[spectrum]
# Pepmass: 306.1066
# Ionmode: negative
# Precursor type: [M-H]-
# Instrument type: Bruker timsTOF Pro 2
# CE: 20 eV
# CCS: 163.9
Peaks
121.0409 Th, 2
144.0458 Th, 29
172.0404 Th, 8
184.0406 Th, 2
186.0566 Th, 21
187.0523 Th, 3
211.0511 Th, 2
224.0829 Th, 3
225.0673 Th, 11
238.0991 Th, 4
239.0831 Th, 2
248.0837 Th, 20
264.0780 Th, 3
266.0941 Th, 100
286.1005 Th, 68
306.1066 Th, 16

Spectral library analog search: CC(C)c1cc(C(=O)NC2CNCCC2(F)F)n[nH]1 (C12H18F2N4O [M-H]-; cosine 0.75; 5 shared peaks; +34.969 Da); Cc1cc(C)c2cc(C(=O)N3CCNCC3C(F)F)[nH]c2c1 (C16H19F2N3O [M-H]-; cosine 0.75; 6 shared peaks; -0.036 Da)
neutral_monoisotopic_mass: 307.1132
Formula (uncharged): C15H15F2N3O2
What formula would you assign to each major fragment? 286.1005 C15H13FN3O2-; 266.0941 C15H12N3O2-; 225.0673 C13H9N2O2-; 186.0566 C11H8NO2-; 144.0458 C9H6NO-
What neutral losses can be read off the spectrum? FH (hydrogen fluoride) to 286.1005
Elucidated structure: O=C(c1cccc2ccc(O)nc12)N1CCNCC1C(F)F
Name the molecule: 8-[2-(difluoromethyl)piperazine-1-carbonyl]quinolin-2-ol
